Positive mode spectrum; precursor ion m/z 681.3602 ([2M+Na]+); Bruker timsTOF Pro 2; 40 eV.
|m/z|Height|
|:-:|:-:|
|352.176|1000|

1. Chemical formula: C17H23N5O2
